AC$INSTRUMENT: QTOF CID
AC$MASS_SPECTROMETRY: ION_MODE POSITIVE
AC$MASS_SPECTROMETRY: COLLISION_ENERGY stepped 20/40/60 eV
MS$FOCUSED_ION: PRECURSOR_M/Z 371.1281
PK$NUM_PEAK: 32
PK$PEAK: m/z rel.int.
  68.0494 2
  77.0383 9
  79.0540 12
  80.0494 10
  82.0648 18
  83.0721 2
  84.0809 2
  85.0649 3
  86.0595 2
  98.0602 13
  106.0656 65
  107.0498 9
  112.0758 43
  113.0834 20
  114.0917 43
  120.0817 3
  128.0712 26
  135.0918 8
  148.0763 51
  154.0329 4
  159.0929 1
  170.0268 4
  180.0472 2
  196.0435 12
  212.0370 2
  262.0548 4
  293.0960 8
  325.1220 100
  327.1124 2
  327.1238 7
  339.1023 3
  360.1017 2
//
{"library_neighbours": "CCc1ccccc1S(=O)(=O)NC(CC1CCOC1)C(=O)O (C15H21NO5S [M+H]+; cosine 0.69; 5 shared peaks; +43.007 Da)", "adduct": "[M+H]+", "neutral_mass": "370.1199", "formula": "C16H22N2O6S", "neutral_losses": "CH2O2 (formic acid (or H2O + CO)) to 325.1220", "groups": "carboxylic acid, amide, methoxy, sulfonamide, benzene ring, pyrrolidine", "smiles": "COCC1(C(=O)O)CCCN1S(=O)(=O)c1cc(NC(C)=O)ccc1C", "name": "1-(5-acetamido-2-methylbenzenesulfonyl)-2-(methoxymethyl)pyrrolidine-2-carboxylic acid"}
